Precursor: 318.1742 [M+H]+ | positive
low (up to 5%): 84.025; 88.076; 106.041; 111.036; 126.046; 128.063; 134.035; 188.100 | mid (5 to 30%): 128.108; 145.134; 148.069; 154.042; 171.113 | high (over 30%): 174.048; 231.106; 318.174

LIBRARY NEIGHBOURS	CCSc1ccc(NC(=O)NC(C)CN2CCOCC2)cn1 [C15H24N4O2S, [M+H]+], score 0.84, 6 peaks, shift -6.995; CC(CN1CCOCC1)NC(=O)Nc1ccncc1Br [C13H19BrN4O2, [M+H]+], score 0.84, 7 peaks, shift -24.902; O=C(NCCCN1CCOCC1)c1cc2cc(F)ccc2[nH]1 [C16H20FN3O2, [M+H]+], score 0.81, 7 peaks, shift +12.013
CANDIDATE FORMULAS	C13H21F2N5O2 (+1.9 ppm), C11H26F2N3O3P (-3.3 ppm), C16H28FNS2 (+6.9 ppm), C10H25F2N5O2S (-8.8 ppm); 23 CHNOPSFCl formulas within 10 ppm
FORMULA	C13H21F2N5O2
FRAGMENTS	231.106 C9H13F2N4O+; 174.048 C6H6F2N3O+; 148.069 C5H8F2N3+; 145.134 C7H17N2O+; 128.108 C7H14NO+
GROUPS	tertiary amine; urea; morpholine; pyrazole
SMILES	CC(CNC(=O)Nc1ccn(CC(F)F)n1)N1CCOCC1
INSTRUMENT	Bruker timsTOF Pro 2
COLLISION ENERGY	stepped 20/40/60 eV
CCS	171.9
